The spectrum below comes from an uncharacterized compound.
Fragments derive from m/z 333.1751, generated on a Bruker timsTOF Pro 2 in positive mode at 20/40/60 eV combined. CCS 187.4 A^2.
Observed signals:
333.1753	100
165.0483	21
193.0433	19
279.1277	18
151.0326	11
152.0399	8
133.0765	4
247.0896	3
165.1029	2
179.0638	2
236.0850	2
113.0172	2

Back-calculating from [M+H]+, 333.1751 - 1.0073 yields a neutral mass of 332.1678 Da.
Within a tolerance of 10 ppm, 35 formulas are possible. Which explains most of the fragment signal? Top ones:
C17H24N4OS +2.2 ppm, 100%
C14H22F2N4O3 +5.5 ppm, 100%
C19H25ClN2O +6.9 ppm, 100%
C10H21FN10S +6.9 ppm, 100%
C18H25N2O2P +7.4 ppm, 100%
Tie-break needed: C17H24N4OS = C14H22F2N4O3 on fragment coverage. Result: C17H24N4OS (+2.2 ppm, RDBE 8).
So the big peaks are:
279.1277 C13H19N4OS+, loss of C4H6
193.0433 C9H9N2OS+, loss of C8H16N2
165.0483 C8H9N2S+, loss of C9H16N2O
152.0399 C7H8N2S+, loss of C10H17N2O
151.0326 C7H7N2S+, loss of C10H18N2O
Substructures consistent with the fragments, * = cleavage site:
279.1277 *N1CCN(C(=O)CCc2csc3nc(C)cn23)CC1
193.0433 *C(=O)CCc1csc2nc(C)cn12
165.0483 *CCc1csc2nc(C)cn12
152.0399 *Cc1csc2nc(C)cn12
Result: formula C17H24N4OS, SMILES Cc1cn2c(CCC(=O)N3CCN(CC4CC4)CC3)csc2n1
